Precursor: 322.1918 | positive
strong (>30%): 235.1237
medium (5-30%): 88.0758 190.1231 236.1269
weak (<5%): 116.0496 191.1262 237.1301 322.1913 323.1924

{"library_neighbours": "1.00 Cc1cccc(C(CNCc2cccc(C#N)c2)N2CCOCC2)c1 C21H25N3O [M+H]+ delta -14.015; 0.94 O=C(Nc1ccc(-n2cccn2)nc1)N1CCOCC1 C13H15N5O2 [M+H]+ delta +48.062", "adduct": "[M+H]+", "neutral_mass": "321.1841", "formula": "C20H23N3O", "fragments": "235.1237 C16H15N2+, 190.1231 C12H16NO+, 88.0758 C4H10NO+", "smiles": "N#Cc1cccc(CNCC(c2ccccc2)N2CCOCC2)c1", "instrument": "Bruker timsTOF Pro 2", "collision_energy": "20 eV", "ccs": "176.2"}
